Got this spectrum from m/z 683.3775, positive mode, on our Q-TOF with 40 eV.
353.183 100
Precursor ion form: [2M+Na]+. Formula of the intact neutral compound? C19H26N2O3. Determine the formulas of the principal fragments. 353.183 C19H26N2NaO3+.
